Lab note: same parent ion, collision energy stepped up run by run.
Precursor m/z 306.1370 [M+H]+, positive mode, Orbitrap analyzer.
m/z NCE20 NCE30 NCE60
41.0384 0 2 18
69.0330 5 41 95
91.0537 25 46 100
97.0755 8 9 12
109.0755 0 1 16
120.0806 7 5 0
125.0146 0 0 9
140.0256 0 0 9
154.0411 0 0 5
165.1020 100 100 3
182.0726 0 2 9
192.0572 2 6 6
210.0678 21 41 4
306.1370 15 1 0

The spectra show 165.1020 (C9H13N2O+) as the strongest signal at low energy, with 91.0537 (C7H7+) taking its place at high energy.
fragments: 210.0678 C11H13ClNO+; 165.1020 C9H13N2O+; 109.0755 C6H9N2+; 97.0755 C5H9N2+; 91.0537 C7H7+; 69.0330 C4H5O+; 41.0384 C3H5+
formula: C16H20ClN3O
smiles: c1(C)cc(C)nn1CC(C)C(=O)Nc1cc(Cl)ccc1C
